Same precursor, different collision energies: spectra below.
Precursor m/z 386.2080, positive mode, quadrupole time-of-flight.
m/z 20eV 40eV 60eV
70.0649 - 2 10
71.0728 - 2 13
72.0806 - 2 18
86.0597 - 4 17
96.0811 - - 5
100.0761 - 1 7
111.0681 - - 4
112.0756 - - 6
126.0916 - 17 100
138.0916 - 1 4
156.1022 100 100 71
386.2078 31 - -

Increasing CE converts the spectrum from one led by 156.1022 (C8H14NO2+) to one led by 126.0916 (C7H12NO+).
- Which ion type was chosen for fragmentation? [M+H]+
- Identify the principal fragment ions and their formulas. 156.1022 C8H14NO2+; 126.0916 C7H12NO+; 86.0597 C4H8NO+; 72.0806 C4H10N+; 71.0728 C4H9N+
- What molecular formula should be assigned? C21H27N3O4
- What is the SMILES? O=C(CN1CCOC2(CCOC2)C1)N1c2ccccc2NC(=O)C12CCCC2
